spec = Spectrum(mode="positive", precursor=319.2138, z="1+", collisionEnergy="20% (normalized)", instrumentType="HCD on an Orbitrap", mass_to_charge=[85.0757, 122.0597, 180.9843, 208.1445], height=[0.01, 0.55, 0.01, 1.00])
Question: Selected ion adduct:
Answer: [M+H]+
Question: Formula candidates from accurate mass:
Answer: C10H26N10S (+0.8 ppm), C15H31N2O3P (-2.2 ppm), C17H26N4O2 (+3.0 ppm); 6 CHNOPSFCl formulas within 5 ppm
Question: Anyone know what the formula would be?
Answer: C17H26N4O2
Question: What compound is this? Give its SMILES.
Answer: COc1ccc(CN2CCN(C(=O)NC3CCCC3)CC2)cn1
Question: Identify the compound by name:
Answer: N-CYCLOPENTYL-4-[(6-METHOXYPYRIDIN-3-YL)METHYL]PIPERAZINE-1-CARBOXAMIDE
